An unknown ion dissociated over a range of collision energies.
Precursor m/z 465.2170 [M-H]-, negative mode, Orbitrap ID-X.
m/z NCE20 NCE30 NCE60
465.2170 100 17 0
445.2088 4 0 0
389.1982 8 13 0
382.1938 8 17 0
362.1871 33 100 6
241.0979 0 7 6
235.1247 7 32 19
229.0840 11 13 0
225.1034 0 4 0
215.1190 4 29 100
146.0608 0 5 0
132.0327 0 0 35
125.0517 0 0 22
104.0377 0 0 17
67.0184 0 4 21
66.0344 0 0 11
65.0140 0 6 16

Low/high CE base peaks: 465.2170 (C23H26FN8O2-) / 215.1190 (C13H15N2O-).
For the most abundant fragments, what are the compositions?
235.1247 C13H16FN2O-; 229.0840 C10H9N6O-; 215.1190 C13H15N2O-; 125.0517 C6H6FN2-; 67.0184 C4H3O-; 66.0344 C4H4N-
Proposed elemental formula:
C23H27FN8O2
Top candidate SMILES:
O=C(Nc1ccc(F)c(NC(=O)C2CCCCC2)c1)C1CCN(c2ccc3nnnn3n2)CC1
